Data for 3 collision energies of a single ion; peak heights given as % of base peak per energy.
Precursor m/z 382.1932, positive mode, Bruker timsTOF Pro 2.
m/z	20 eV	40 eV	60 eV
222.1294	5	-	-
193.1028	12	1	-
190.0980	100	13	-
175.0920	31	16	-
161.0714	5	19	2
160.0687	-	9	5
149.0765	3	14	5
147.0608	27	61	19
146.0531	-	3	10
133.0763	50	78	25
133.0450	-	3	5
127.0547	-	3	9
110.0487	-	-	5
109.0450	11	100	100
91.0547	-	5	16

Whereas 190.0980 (C10H12N3O+) is the most intense fragment under gentle conditions, 109.0450 (C7H6F+) prevails under harsh ones.
1. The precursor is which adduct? [M+H]+
2. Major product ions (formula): 193.1028 C12H14FO+; 190.0980 C10H12N3O+; 175.0920 C12H12F+; 161.0714 C9H9N2O+; 149.0765 C10H10F+; 147.0608 C10H8F+; 133.0763 C8H9N2+; 109.0450 C7H6F+
3. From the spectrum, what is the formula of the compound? C22H24FN3O2
4. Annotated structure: Cc1ccc(-c2noc(CNC3(Cc4ccc(F)cc4)CCOCC3)n2)cc1
